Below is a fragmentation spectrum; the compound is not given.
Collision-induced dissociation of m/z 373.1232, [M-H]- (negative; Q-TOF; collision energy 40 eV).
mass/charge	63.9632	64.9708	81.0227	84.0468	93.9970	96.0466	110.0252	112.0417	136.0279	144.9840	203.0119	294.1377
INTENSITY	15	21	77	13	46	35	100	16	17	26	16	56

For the [M-H]- case the neutral comes to 373.1232 + 1.0073 = 374.1305 Da.
115 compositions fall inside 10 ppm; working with C19H22N2O4S (+1.2 ppm; RDBE 10).
Fragments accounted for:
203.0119 C6H7N2O4S-, loss of C13H14
144.9840 C4H3NO3S-, loss of C15H18NO
110.0252 C5H4NO2-, loss of C14H17NO2S
96.0466 C5H6NO-, loss of C14H15NO3S
93.9970 CH4NO2S-, loss of C18H17NO2
81.0227 C4H3NO-, loss of C15H18NO3S
64.9708 HO2S-, loss of C19H20N2O2
Fragment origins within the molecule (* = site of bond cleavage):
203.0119 *N(*)C(=O)c1ccc(S(=O)(=O)NC)o1
144.9840 *NS(=O)(=O)c1ccc(*)o1
93.9970 *S(=O)(=O)NC
Identified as N-methyl-5-{6-phenyl-7-azabicyclo[4.2.0]octane-7-carbonyl}furan-2-sulfonamide (C19H22N2O4S); SMILES: CNS(=O)(=O)c1ccc(C(=O)N2CC3CCCCC32c2ccccc2)o1
